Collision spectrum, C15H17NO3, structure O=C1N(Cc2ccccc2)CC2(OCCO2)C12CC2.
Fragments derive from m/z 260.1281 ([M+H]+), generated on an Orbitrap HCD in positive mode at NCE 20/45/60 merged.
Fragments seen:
over 30%: 91.054, 260.128
5 to 30%: 114.055, 182.081
up to 5%: 65.038, 73.028, 216.102
